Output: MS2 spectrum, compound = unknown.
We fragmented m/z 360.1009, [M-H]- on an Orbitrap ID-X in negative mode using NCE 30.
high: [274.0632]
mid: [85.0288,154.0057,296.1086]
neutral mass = 361.1081
precursor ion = C19H19ClNO4-
fragments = 274.0632 C15H13ClNO2-; 85.0288 C4H5O2-
formula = C19H20ClNO4
rdbe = 10
class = Benzenoids > Benzene and substituted derivatives > Phenoxyacetic acid derivatives
groups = carboxylic acid, amide, benzene ring, aryl chloride
smiles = C(=O)(O)C(C)(C)Oc1ccc(CCNC(=O)c2ccc(Cl)cc2)cc1
name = bezafibrate
